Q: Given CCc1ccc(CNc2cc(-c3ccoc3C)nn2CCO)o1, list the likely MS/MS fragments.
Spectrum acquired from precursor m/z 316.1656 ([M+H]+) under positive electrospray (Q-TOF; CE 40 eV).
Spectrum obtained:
(94.0428 | 4) (109.0651 | 100) (119.0607 | 3) (136.0877 | 7) (164.0827 | 14) (180.1137 | 6) (208.1090 | 26)
Collision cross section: 179.4
